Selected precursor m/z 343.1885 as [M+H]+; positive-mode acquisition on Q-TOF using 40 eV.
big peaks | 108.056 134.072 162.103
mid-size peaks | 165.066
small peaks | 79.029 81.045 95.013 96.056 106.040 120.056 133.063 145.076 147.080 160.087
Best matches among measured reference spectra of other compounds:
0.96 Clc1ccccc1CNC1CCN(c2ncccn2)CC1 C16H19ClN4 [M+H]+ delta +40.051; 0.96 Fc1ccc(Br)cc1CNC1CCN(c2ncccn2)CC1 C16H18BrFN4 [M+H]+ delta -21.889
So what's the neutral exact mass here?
342.1804
Top-ranked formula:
C17H22N6O2
Can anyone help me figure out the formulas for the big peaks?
165.066 C8H9N2O2+, 162.103 C9H12N3+, 134.072 C7H8N3+, 108.056 C5H6N3+, 79.029 C4H3N2+
Loss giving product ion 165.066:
C9H14N4
Substructure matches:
amide, piperidine, pyrimidine
Compound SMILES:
CCCn1nc(C(=O)NC2CCN(c3ncccn3)CC2)ccc1=O
